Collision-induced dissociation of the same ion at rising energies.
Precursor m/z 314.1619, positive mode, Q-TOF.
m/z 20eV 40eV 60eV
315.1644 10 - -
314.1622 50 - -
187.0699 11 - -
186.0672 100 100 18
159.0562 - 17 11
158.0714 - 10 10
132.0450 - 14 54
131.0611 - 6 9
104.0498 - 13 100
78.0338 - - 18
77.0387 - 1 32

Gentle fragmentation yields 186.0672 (C10H8N3O+) as the main ion, while stronger fragmentation makes 104.0498 (C7H6N+) the main ion.
Which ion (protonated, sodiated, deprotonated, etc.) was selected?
[M+H]+
Annotate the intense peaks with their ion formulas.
186.0672 C10H8N3O+, 158.0714 C9H8N3+, 132.0450 C8H6NO+, 104.0498 C7H6N+, 78.0338 C5H4N+, 77.0387 C6H5+
Give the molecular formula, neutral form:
C16H19N5O2
Candidate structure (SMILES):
n1cncn1-c1ccc(C(=O)N2CCOC3CNCC32)c(C)c1
